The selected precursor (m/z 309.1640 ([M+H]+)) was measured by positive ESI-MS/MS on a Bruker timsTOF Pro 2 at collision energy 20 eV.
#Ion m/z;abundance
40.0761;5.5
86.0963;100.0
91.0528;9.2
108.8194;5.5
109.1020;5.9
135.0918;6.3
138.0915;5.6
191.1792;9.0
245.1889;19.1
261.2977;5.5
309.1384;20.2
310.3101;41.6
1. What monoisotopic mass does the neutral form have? 308.1558
2. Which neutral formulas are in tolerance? C24H20 (+0.7 ppm), C16H24N2O2S (+2.8 ppm), C13H23ClF2N4 (-3.9 ppm); 26 CHNOPSFCl formulas within 10 ppm
3. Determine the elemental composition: C16H24N2O2S
4. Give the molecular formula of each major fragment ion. 86.0963 C5H12N+
5. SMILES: CC(C)(C)c1ccccc1S(=O)(=O)N(C)C(C#N)CCC
6. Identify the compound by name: 2-tert-butyl-N-(1-cyanobutyl)-N-methylbenzene-1-sulfonamide
